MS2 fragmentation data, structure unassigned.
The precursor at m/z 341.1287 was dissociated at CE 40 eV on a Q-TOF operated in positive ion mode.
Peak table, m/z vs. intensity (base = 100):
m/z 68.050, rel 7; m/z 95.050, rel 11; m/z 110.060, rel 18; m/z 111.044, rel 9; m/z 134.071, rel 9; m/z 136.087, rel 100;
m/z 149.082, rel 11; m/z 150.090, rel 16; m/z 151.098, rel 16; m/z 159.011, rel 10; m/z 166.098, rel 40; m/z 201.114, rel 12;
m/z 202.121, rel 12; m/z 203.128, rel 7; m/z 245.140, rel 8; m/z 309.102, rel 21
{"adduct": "[M+H]+", "fragments": "309.102 C13H17N4O3S+, 166.098 C8H12N3O+, 151.098 C7H11N4+, 149.082 C7H9N4+, 136.087 C7H10N3+", "formula": "C14H20N4O4S", "rdbe": "7", "groups": "methoxy, sulfonamide, furan", "smiles": "COCc1nc2n(n1)CCCC2NS(=O)(=O)c1cc(C)oc1C"}
